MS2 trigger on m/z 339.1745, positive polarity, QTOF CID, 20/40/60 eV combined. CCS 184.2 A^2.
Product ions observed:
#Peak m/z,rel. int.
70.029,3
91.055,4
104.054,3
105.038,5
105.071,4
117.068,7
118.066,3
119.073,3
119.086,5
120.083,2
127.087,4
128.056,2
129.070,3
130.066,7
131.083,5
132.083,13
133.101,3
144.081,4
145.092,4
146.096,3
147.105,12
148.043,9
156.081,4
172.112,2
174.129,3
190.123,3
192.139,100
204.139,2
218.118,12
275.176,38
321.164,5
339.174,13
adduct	[M+H]+
candidate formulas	C17H26N2O3S (+2.4 ppm), C12H24F2N6OS (-8.3 ppm), C16H25F3O4 (-9.7 ppm); 43 CHNOPSFCl formulas within 10 ppm
formula	C17H26N2O3S
smiles	CCc1ccc(C2CN(C(=O)NC(C)CS(C)=O)CCO2)cc1
